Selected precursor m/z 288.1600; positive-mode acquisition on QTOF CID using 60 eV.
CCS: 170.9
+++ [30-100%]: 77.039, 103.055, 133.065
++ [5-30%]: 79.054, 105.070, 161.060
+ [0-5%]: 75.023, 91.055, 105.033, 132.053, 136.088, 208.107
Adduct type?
[M+H-H2O]+
Which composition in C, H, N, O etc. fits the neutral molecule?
C17H23NO4
Functional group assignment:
carboxylic acid; amide; benzene ring
Best-matching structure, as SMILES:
C(C)C(CC)(CNC(=O)c1ccc2c(c1)CCOC2)C(=O)O
